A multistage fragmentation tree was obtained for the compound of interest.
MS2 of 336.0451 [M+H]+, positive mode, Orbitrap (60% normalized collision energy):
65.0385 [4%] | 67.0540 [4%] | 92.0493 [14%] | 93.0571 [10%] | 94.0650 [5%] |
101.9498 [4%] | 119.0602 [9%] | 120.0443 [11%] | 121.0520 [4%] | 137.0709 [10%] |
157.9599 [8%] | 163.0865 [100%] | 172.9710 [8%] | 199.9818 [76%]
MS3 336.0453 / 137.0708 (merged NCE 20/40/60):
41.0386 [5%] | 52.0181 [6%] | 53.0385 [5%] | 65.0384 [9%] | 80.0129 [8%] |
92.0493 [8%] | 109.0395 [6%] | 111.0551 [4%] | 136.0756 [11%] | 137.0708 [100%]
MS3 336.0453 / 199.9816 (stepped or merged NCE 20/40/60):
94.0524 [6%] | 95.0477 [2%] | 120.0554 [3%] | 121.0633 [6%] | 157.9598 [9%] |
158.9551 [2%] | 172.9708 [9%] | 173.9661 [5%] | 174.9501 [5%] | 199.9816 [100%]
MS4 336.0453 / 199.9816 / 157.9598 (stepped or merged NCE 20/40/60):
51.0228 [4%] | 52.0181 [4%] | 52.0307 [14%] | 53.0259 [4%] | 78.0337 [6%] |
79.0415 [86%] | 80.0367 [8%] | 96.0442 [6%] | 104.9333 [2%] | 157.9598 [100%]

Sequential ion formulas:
C13H15BrN5O+, minus C6H6BrN3 gives C7H9N2O+
C13H15BrN5O+, minus C7H8N2O gives C6H7BrN3+, minus CH2N2 gives C5H5BrN+
Question: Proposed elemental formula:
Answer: C13H14BrN5O
Question: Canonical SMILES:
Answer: O=c1cc(C2CC2)ncn1CCNc1ncc(Br)cn1
